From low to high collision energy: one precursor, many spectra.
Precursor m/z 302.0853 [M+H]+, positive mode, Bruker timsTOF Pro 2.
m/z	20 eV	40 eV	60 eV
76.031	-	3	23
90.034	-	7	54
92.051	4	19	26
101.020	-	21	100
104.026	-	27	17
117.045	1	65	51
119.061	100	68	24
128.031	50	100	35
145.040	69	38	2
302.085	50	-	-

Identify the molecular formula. C14H9F2N5O. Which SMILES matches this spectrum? O=C(Nc1ccc(F)cc1F)c1ccc(-n2cnnn2)cc1. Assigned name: N-(2,4-difluorophenyl)-4-(1H-1,2,3,4-tetrazol-1-yl)benzamide.
